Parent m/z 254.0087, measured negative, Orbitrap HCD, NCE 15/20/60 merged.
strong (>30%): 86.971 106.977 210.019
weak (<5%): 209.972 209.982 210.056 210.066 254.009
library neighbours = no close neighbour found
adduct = [M-H]-
neutral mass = 255.0166
formula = C11H7F2NO2S
fragments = 210.019 C10H6F2NS-
smiles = O=C(O)c1sc(-c2ccccc2)nc1C(F)F
